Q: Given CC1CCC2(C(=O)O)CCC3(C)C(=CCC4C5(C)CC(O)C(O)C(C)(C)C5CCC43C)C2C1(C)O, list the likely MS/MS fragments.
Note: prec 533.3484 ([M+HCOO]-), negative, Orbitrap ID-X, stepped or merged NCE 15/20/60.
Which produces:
487.3419/100 [C30H47O5-], 109.0291/35 [C6H5O2-], 153.0189/26, 469.3303/10 [C30H45O4-], 108.0215/8 [C6H4O2-], 221.0442/8, 423.3262/7 [C29H43O2-], 71.0498/6 [C4H7O-], 85.0291/5 [C4H5O2-], 59.0135/5 [C2H3O2-], 407.3307/4 [C29H43O-], 393.3164/4 [C28H41O-], 135.0455/4 [C8H7O2-]
